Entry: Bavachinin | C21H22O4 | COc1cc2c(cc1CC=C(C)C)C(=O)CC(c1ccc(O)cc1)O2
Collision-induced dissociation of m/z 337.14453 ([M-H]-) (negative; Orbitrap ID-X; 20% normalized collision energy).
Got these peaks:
337.14270 100
119.04997 78
269.08075 43
